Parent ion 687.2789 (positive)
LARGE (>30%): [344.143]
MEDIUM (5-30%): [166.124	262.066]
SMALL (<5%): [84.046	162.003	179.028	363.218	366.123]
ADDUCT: [2M+H]+
FORMULA: C18H21N3O2S
PRECURSOR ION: C36H43N6O4S2+
FRAGMENTS: 179.028 C8H7N2OS+; 166.124 C10H16NO+
SMILES: O=C(NC1CC(=O)N(C2CCCCC2)C1)c1cnc2ccsc2c1
NAME: N-(1-cyclohexyl-5-oxopyrrolidin-3-yl)thieno[3,2-b]pyridine-6-carboxamide
INSTRUMENT: Bruker timsTOF Pro 2
COLLISION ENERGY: 40 eV
CCS: 259.4
